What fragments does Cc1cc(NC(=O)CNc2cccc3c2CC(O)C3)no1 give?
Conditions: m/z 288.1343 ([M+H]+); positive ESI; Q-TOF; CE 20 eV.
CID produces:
strong (>30%): 144.082 [C10H10N+] 162.092 [C10H12NO+]
medium (5-30%): 99.056 [C4H7N2O+] 139.051 [C6H7N2O2+] 172.076 [C11H10NO+] 190.086 [C11H12NO2+] 270.125 [C15H16N3O2+] 288.135 [C15H18N3O3+]
